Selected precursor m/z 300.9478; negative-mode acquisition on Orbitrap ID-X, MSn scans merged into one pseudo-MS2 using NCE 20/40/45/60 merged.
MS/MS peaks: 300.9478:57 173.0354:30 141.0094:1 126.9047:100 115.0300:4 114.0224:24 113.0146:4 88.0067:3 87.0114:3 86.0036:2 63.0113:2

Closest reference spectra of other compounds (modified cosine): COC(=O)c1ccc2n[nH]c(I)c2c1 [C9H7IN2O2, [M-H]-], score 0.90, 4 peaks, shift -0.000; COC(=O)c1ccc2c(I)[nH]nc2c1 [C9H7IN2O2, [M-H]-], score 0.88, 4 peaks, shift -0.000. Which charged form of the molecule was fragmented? [M-H]-. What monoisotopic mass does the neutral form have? 301.9552. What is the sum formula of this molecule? C9H7IN2O2. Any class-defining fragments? 126.9047 = iodide. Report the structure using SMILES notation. COC(=O)c1cccc2n[nH]c(I)c12.
